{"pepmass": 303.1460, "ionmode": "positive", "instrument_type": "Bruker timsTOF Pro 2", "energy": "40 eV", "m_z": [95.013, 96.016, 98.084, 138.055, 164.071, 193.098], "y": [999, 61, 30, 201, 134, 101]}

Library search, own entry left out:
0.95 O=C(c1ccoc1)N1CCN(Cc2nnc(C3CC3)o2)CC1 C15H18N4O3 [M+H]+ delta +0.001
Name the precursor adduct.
[M+H]+
neutral_monoisotopic_mass:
302.1379
Candidate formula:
C15H18N4O3
Proposed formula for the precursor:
C15H19N4O3+
Functional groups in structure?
amide; tertiary amine; piperazine; furan
In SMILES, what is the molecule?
c1(C2CC2)nc(CN2CCN(C(=O)c3ccoc3)CC2)no1
